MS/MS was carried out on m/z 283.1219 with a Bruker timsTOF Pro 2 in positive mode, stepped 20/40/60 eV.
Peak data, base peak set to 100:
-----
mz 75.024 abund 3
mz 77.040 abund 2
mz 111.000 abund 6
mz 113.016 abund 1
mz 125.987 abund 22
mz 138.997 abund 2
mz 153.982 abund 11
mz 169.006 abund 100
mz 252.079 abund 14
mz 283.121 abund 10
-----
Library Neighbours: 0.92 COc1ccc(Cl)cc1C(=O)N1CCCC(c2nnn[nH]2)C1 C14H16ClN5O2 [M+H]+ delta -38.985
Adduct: [M+H]+
Neutral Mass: 282.1135
Formula: C14H19ClN2O2
Fragments: 252.079 C13H15ClNO2+; 169.006 C8H6ClO2+; 153.982 C7H3ClO2+; 125.987 C6H3ClO+; 111.000 C6H4Cl+
Smiles: CNC1CCCN(C(=O)c2c(Cl)cccc2OC)C1
